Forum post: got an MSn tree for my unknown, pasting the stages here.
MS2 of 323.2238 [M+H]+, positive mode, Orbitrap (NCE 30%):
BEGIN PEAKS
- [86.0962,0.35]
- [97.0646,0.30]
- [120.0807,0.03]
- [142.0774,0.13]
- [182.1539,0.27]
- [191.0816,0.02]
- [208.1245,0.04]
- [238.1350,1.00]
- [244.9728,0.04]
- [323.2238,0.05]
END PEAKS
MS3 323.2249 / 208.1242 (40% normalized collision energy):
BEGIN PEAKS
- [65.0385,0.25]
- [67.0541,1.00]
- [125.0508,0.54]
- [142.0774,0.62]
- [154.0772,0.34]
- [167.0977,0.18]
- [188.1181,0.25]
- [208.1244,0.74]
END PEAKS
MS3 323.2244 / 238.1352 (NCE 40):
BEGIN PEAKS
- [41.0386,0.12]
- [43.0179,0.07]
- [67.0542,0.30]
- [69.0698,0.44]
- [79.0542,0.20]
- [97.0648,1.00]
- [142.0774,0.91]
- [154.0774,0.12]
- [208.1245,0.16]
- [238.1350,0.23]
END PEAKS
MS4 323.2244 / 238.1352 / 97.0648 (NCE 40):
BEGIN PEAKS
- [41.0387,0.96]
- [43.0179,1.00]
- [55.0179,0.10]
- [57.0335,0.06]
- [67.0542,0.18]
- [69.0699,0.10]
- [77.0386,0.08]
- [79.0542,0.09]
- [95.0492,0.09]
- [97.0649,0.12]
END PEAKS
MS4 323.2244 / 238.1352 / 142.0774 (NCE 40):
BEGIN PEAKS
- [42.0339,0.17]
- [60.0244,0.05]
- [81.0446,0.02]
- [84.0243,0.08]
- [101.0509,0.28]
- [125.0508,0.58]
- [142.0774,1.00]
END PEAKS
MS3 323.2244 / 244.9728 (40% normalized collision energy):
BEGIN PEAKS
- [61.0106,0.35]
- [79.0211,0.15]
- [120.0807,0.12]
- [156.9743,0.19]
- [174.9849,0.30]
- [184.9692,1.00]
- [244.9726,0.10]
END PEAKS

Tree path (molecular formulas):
C17H28FN4O+, minus C6H13NO gives C11H15FN3+
C17H28FN4O+, minus C5H11N gives C12H17FN3O+, minus C6H8FN3 gives C6H9O+
C17H28FN4O+, minus C5H11N gives C12H17FN3O+, minus C6H8O gives C6H9FN3+
formula: C17H27FN4O
smiles: Cc1nc(C)c(F)c(NCC2(N3CCCCC3)CCOCC2)n1
